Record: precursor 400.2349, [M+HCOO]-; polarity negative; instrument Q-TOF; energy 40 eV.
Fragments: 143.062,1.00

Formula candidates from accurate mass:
C20H37NS2 (-0.1 ppm), C20H29N5O (-1.4 ppm), C14H34ClN5O3 (+4.7 ppm); 21 CHNOPSFCl formulas within 10 ppm
Anyone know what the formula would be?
C20H29N5O
Which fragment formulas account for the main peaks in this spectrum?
143.062 C9H7N2-
Molecular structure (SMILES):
CCCCN1CCC(NC(=O)NCc2ccccc2-n2ccnc2)CC1
